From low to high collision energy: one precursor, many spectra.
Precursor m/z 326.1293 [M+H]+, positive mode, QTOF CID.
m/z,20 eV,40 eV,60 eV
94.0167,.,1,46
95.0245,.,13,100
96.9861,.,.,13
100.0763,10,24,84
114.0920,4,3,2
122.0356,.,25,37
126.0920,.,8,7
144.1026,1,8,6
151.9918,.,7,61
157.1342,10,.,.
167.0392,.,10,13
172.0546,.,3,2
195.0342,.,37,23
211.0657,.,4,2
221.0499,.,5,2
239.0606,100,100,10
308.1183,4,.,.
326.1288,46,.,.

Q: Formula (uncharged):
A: C13H19N5O3S
Q: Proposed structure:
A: s1c(-c2ccon2)nnc1N(C)CC(O)CN1CCOCC1
